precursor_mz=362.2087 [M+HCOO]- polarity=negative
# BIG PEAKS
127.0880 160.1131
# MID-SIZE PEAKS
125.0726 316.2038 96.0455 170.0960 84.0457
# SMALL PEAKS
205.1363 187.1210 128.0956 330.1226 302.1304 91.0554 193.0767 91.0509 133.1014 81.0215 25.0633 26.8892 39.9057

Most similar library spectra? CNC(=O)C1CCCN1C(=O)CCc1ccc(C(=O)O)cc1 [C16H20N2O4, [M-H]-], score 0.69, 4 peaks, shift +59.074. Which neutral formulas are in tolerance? C18H27N3O2 (+0.5 ppm), C13H27F4N3O (+4.6 ppm), C11H24FN9O (+5.4 ppm), C16H26F3N3 (+8.2 ppm), C14H23N9 (+9.0 ppm); 11 CHNOPSFCl formulas within 10 ppm. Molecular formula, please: C18H27N3O2. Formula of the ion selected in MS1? C19H28N3O4-. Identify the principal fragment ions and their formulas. 316.2038 C18H26N3O2-, 160.1131 C11H14N-, 127.0880 C6H11N2O-, 125.0726 C6H9N2O-, 96.0455 C5H6NO-. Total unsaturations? 7. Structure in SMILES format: CC(C)Cc1ccccc1CNC(=O)NC1CCC(=O)N(C)C1. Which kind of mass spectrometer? Bruker timsTOF Pro 2. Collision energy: 40 eV. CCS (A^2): 195.4.
